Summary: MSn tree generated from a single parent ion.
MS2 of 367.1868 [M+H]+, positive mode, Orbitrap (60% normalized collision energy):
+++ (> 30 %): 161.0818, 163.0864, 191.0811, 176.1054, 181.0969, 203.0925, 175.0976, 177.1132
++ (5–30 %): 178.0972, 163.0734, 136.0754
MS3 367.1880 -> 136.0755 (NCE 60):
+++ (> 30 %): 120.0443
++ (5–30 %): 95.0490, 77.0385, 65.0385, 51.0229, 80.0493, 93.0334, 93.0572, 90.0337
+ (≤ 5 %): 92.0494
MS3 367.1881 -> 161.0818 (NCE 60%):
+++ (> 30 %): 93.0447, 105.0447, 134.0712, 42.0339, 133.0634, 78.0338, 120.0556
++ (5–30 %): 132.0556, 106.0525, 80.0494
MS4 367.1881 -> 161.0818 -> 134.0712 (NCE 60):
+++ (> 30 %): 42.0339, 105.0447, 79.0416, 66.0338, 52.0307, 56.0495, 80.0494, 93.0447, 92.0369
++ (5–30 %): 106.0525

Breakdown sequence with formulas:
C19H23N6O2+ -(C11H14N2O2)-> C8H9N4+ -(CHN)-> C7H8N3+
FORMULA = C19H22N6O2
NAME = N-[2-(dimethylamino)-1H-1,3-benzodiazol-5-yl]-5-(morpholin-4-yl)pyridine-3-carboxamide
SMILES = CN(C)c1nc2ccc(NC(=O)c3cncc(N4CCOCC4)c3)cc2[nH]1
